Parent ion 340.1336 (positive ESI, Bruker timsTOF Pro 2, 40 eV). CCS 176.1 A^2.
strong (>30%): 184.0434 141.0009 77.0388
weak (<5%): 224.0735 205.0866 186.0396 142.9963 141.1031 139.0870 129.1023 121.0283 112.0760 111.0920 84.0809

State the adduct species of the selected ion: [M+H]+. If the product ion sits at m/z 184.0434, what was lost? C7H12N2O2. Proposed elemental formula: C15H21N3O4S. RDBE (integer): 7. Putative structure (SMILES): CN(CC(=O)N1CCC(C)(C(N)=O)C1)S(=O)(=O)c1ccccc1.
